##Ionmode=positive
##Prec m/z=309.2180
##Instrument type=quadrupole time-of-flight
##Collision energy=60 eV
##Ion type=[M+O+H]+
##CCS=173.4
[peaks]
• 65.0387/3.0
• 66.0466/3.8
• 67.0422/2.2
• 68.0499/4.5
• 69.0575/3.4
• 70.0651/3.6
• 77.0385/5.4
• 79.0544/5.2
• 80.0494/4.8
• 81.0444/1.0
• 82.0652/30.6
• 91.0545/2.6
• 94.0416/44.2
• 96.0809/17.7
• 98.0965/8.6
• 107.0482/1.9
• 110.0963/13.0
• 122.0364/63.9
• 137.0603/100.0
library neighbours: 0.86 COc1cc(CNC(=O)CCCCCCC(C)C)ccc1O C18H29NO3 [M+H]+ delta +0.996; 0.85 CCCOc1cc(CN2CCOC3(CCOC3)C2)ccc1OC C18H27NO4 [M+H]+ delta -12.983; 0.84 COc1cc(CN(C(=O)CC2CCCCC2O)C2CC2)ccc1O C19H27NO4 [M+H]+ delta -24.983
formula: C17H28N2O2
fragments: 137.0603 C8H9O2+, 122.0364 C7H6O2+, 110.0963 C7H12N+, 98.0965 C6H12N+, 96.0809 C6H10N+, 94.0416 C6H6O+, 82.0652 C5H8N+, 77.0385 C6H5+
smiles: CCOc1ccc(CNCC2CCN(CC)C2)cc1OC
name: [(4-ethoxy-3-methoxyphenyl)methyl][(1-ethylpyrrolidin-3-yl)methyl]amine
